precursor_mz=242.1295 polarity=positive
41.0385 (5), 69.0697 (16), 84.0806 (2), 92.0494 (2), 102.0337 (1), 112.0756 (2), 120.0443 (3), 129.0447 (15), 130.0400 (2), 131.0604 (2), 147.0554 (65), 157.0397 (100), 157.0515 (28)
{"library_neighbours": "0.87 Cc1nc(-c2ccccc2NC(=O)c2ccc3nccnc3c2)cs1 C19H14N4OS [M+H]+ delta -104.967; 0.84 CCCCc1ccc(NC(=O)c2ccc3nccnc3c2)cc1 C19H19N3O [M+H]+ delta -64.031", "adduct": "[M+H]+", "candidate_formulas": "C11H16FN3O2 (-1.8 ppm), C14H15N3O (+3.0 ppm), C12H20NO2P (-3.9 ppm); 5 CHNOPSFCl formulas within 5 ppm", "formula": "C14H15N3O", "class": "Organoheterocyclic compounds > Piperidines > N-acylpiperidines", "groups": "amide; benzene ring; piperidine", "name": "Ampalex", "smiles": "O=C(c1ccc2nccnc2c1)N1CCCCC1", "instrument": "Orbitrap ID-X", "collision_energy": "NCE 60%"}
